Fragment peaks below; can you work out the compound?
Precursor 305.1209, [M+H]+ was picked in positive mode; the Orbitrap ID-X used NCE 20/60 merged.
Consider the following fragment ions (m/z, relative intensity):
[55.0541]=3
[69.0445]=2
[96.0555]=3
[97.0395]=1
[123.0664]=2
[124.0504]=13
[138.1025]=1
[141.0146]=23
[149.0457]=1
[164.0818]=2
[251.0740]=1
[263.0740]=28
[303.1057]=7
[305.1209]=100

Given [M+H]+, one obtains M = 305.1209 - 1.0073 = 304.1136 Da.
Taking C15H14F2N4O from the 21 candidates at 5 ppm (+0.2 ppm error, RDBE 10).
Product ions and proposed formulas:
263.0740 C12H9F2N4O+, loss of C3H6
141.0146 C7H3F2O+, loss of C8H12N4
124.0504 C5H6N3O+, loss of C10H9F2N
55.0541 C4H7+, loss of C11H8F2N4O
Likely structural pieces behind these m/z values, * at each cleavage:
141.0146 *C(=O)c1cc(F)cc(F)c1
124.0504 *C(=O)Nc1cnc(*)nc1
55.0541 *CCCC*
Name: 3,5-DIFLUORO-N-[2-(PYRROLIDIN-1-YL)PYRIMIDIN-5-YL]BENZAMIDE; Formula: C15H14F2N4O; SMILES: O=C(Nc1cnc(N2CCCC2)nc1)c1cc(F)cc(F)c1
